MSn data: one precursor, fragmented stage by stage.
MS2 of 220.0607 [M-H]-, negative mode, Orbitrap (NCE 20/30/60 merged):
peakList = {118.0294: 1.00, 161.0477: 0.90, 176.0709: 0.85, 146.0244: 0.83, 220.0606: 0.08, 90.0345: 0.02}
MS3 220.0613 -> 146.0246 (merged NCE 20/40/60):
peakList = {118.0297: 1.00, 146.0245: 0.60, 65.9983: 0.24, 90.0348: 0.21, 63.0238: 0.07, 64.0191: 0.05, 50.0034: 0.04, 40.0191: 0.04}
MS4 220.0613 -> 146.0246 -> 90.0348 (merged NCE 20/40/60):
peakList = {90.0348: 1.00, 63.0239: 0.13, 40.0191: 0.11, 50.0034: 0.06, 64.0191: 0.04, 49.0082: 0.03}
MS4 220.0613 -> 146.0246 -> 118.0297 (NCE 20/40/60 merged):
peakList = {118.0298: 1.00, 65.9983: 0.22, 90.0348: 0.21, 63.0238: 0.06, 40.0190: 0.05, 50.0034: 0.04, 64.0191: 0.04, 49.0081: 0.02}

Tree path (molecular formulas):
C11H10NO4- -(C3H6O2)-> C8H4NO2- -(C2O2)-> C6H4N-
C11H10NO4- -(C3H6O2)-> C8H4NO2- -(CO)-> C7H4NO-
Proposed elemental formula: C11H11NO4. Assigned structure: COc1cc2cc(C(=O)O)[nH]c2cc1OC.
